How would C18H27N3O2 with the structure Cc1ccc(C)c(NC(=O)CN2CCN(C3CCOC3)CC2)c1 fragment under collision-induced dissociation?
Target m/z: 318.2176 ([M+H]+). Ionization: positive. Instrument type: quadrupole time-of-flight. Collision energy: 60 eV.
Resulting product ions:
- above 30% of base peak: 98.0847, 97.0769
- 5-30%: 169.1339, 141.1033, 126.0925, 113.1081, 108.0814, 94.0654, 93.0581, 83.0609, 82.0656, 70.0656
- below 5%: 154.1116, 124.1001, 123.0930, 96.0814, 84.0444, 72.0815, 69.0339, 68.0499
CCS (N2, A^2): 180.1
